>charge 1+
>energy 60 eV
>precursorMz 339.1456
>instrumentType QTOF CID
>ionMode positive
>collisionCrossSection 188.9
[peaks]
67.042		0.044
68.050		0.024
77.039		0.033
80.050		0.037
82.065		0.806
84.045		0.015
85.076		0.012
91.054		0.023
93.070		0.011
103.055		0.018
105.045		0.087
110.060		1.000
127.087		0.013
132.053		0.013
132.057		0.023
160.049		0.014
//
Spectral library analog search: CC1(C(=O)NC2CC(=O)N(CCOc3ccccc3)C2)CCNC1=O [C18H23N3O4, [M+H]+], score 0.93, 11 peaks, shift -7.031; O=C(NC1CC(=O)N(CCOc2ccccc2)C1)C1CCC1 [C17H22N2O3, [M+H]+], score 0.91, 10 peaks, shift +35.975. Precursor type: [M+H]+. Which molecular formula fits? C18H18N4O3. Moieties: amide; lactam; nitrile; benzene ring. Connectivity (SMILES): N#Cc1c[nH]c(C(=O)NC2CC(=O)N(CCOc3ccccc3)C2)c1.
